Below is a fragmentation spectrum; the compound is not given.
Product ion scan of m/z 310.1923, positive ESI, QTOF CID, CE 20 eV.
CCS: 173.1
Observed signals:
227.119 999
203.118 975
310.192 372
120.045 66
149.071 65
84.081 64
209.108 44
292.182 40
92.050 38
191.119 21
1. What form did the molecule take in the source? [M+H]+
2. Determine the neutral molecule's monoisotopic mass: 309.1841
3. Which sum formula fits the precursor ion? C19H24N3O+
4. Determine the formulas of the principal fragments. 292.182 C19H22N3+; 203.118 C12H15N2O+; 149.071 C8H9N2O+; 120.045 C7H6NO+; 92.050 C6H6N+; 84.081 C5H10N+
5. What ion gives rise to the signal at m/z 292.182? C19H22N3+
6. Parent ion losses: H2O (water) to 292.182
7. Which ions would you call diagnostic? 84.081 = tetrahydropyridinium (piperidine type)
8. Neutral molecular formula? C19H23N3O
9. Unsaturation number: 10
10. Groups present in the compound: amide, aniline nitrogen, benzene ring, pyridine, piperidine
11. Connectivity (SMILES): Cc1cccc(NC2CCN(C(=O)c3cccc(C)n3)CC2)c1
12. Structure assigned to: N-(3-methylphenyl)-1-(6-methylpyridine-2-carbonyl)piperidin-4-amine
